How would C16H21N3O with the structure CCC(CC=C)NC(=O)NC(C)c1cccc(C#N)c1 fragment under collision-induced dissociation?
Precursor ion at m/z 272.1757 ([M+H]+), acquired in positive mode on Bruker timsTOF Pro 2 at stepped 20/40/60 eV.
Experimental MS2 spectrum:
strong (>30%): 272.1764 [C16H22N3O+] 130.0656 [C9H8N+] 103.0547 [C8H7+] 77.0394 [C6H5+]
medium (5-30%): 190.0980 [C10H12N3O+] 101.0717 [C4H9N2O+] 100.1126 [C6H14N+]
CCS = 167.3
